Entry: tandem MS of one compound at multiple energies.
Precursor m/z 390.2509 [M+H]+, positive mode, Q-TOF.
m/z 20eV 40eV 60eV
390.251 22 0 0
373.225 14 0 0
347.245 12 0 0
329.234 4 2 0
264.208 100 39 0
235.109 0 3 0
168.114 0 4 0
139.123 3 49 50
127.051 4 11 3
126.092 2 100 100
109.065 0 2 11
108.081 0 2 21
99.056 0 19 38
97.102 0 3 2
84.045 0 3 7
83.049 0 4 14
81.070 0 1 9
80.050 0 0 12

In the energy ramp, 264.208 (C15H26N3O+) starts as the base peak and 126.092 (C7H12NO+) ends as it.
1. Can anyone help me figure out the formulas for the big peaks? 373.225 C20H29N4O3+, 347.245 C19H31N4O2+, 264.208 C15H26N3O+, 139.123 C8H15N2+, 127.051 C5H7N2O2+, 126.092 C7H12NO+, 109.065 C7H9O+, 108.081 C7H10N+
2. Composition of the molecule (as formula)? C20H31N5O3
3. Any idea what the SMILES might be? C1CCC(Cc2nc(C3CCCCCC3)no2)CN1C(=O)C1(NC(N)=O)CC1
